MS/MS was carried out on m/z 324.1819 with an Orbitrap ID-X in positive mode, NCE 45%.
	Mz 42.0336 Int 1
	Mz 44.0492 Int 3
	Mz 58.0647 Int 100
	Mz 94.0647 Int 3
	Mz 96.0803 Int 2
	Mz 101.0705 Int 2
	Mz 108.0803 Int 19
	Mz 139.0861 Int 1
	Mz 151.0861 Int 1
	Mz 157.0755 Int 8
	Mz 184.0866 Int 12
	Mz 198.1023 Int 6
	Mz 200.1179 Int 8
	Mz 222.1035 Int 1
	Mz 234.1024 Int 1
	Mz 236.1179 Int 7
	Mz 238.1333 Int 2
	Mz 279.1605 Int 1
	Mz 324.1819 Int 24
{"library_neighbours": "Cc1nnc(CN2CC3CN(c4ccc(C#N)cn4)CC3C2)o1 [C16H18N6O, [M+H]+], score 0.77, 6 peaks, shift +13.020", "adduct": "[M+H]+", "formula": "C18H21N5O", "fragments": "236.1179 C15H14N3+, 200.1179 C12H14N3+, 198.1023 C12H12N3+, 184.0866 C11H10N3+, 157.0755 C10H9N2+, 108.0803 C7H10N+, 58.0647 C3H8N+, 44.0492 C2H6N+", "rdbe": "11", "smiles": "NC(=O)CN1CC2CN(c3ccc(-c4ccccc4)nn3)CC2C1"}
